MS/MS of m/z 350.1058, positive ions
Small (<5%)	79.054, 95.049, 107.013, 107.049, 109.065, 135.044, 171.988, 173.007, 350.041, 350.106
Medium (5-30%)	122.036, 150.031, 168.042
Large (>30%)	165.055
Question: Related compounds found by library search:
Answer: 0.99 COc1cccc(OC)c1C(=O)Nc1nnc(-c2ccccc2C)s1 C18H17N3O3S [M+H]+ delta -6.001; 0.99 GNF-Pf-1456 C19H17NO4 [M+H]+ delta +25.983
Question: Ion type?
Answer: [M+H]+
Question: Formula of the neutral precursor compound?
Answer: C17H19NO5S
Question: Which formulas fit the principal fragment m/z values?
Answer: 165.055 C9H9O3+; 150.031 C8H6O3+; 122.036 C7H6O2+
Question: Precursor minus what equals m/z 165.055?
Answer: C8H11NO2S
Question: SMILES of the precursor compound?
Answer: CCOC(=O)c1sc(NC(=O)c2c(OC)cccc2OC)cc1C
Question: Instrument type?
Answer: Orbitrap ID-X
Question: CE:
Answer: stepped or merged NCE 20/30/60
